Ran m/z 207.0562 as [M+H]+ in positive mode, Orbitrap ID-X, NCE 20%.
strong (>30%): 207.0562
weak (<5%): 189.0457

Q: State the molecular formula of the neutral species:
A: C10H7FN2O2
Q: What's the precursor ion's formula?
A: C10H8FN2O2+
Q: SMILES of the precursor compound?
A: O=C(O)c1cc(F)ccc1-n1ccnc1
